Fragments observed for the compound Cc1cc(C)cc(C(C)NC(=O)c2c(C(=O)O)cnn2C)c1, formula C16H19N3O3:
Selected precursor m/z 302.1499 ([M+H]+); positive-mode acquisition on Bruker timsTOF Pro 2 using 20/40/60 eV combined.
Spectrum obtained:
302.150:999 170.057:641 133.102:334 127.051:518 109.040:99 105.070:69 83.061:217 82.029:98
